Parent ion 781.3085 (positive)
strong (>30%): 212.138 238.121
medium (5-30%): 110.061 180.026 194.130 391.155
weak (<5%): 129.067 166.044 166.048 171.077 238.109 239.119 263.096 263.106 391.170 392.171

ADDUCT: [2M+H]+
FORMULA: C19H20F2N4O3
FRAGMENTS: 212.138 C10H18N3O2+; 171.077 C7H11N2O3+
SMILES: O=C(c1cc2c(F)c(F)ccc2[nH]1)N1CCC(N2C(=O)OC3CNCC32)CC1
INSTRUMENT: Bruker timsTOF Pro 2
COLLISION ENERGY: 60 eV
CCS: 262.0
